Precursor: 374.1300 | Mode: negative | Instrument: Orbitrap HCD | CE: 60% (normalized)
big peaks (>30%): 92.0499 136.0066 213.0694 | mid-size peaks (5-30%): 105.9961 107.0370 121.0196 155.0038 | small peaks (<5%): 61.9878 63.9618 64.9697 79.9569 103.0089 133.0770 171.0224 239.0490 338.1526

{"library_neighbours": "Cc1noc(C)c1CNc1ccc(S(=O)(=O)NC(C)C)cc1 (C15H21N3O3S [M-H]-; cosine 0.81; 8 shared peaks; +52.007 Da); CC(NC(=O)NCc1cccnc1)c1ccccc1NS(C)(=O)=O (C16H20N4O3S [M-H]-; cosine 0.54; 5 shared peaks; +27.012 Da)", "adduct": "[M+Cl]-", "formula": "C16H25N3O3S", "fragments": "121.0196 C3H7NO2S-, 105.9961 C2H4NO2S-, 92.0499 C6H6N-, 64.9697 HO2S-, 63.9618 O2S-", "smiles": "CC(C)NS(=O)(=O)c1ccc(NC(=O)NC2CCCCC2)cc1"}
